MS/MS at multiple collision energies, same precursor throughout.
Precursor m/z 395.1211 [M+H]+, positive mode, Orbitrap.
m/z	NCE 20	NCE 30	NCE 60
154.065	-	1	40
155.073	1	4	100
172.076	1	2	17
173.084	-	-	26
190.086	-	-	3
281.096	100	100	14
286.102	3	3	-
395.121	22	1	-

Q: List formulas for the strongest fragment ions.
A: 281.096 C13H17N2O3S+, 173.084 C11H11NO+, 172.076 C11H10NO+, 154.065 C11H8N+
Q: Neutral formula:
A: C17H22N4O3S2
Q: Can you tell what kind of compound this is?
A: Phenylpyrrolidines
Q: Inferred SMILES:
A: Cc1cnc(NC(=O)c2cc(S(=O)(=O)N(C)C)ccc2N2CCCC2)s1
